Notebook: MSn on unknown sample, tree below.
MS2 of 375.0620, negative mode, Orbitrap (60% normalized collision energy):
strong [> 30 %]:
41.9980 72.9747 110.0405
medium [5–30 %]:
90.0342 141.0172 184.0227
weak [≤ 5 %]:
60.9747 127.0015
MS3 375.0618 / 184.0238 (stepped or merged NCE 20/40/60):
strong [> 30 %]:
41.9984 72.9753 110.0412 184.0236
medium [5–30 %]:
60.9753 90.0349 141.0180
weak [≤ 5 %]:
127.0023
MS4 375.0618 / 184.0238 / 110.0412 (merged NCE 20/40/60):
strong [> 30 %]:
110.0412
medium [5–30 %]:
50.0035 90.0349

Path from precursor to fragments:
C18H13F2N2O3S-, minus C10H6FNO2 gives C8H7FNOS-, minus C2H2OS gives C6H5FN-
1. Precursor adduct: [M-H]-
2. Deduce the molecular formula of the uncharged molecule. C18H14F2N2O3S
3. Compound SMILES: O=C(CSC1CC(=O)N(c2ccc(F)cc2)C1=O)Nc1cccc(F)c1
